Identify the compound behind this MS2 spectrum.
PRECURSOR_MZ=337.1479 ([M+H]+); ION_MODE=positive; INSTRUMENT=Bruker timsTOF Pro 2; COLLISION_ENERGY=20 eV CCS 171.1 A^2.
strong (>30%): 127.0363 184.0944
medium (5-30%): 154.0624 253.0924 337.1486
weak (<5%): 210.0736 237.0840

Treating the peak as [M+H]+ leaves a neutral of 337.1479 - 1.0073 = 336.1406 Da.
Elemental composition C16H18F2N4O2 (+2.5 ppm, RDBE 9), picked from 55 formulas within 10 ppm.
Fragment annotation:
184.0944 C10H12F2N+, loss of C6H7N3O2
154.0624 C6H8N3O2+, loss of C10H11F2N
127.0363 C7H5F2+, loss of C9H14N4O2
Bond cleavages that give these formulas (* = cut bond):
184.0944 *N(Cc1c(F)cccc1F)C1CC1
154.0624 *C(=O)NCCc1nc(C)no1
127.0363 *Cc1c(F)cccc1F
The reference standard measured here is 1-cyclopropyl-1-[(2,6-difluorophenyl)methyl]-3-[2-(3-methyl-1,2,4-oxadiazol-5-yl)ethyl]urea, C16H18F2N4O2, Cc1noc(CCNC(=O)N(Cc2c(F)cccc2F)C2CC2)n1.
